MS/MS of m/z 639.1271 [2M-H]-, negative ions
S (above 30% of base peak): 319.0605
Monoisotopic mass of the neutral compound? 320.0676. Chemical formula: C14H13ClN4O3. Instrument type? Bruker timsTOF Pro 2. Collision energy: 20 eV. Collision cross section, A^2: 237.0.
